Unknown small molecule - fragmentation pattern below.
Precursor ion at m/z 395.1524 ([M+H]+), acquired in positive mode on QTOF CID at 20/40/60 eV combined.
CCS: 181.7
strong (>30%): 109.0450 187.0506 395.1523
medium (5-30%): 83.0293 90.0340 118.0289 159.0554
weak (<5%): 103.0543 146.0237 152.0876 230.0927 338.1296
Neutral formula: C21H19FN4O3
Enter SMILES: Cc1nnc(-c2cccc(C(=O)N3CCN(Cc4cccc(F)c4)C(=O)C3)c2)o1
